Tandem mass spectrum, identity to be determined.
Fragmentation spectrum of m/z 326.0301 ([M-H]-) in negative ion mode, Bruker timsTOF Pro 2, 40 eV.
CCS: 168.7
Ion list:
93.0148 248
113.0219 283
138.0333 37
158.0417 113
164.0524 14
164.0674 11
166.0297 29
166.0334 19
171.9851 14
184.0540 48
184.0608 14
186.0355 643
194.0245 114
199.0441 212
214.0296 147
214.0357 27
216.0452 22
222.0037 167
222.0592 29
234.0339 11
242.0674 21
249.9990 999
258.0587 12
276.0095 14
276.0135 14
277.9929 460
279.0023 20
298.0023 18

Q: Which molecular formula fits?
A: C14H11F2NO4S
Q: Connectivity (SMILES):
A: O=S(=O)(Nc1ccc2c(c1)OCCO2)c1c(F)cccc1F
